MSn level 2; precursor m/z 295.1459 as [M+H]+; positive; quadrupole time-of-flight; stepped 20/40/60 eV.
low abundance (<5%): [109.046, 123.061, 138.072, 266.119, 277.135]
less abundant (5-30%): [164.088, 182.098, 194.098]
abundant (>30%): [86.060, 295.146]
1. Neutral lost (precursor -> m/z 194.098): C4H7NO2
2. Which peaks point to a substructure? 109.046 = fluorobenzyl
3. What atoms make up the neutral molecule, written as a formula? C15H19FN2O3
4. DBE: 7
5. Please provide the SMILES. O=C(C1CNCCO1)N1CCOC(c2ccccc2F)C1
